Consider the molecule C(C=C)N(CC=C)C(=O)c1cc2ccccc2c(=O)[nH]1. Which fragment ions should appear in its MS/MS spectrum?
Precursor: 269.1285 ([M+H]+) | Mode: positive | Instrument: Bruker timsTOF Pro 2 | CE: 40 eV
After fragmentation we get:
m/z;abundance;annotation
144.0453;100;C9H6NO+
89.0391;27;
117.0344;9;
172.0402;2;C10H6NO2+
Collision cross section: 159.5
